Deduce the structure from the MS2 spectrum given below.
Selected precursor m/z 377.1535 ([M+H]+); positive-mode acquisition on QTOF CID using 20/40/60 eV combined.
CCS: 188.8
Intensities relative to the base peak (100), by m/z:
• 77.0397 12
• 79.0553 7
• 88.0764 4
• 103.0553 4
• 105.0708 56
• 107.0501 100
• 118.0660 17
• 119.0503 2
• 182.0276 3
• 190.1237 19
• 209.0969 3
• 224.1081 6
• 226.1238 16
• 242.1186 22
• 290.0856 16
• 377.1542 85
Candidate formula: C19H24N2O4S
Resolved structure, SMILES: O=S(=O)(Cc1ccccc1CNCc1cccc(O)c1)N1CCOCC1
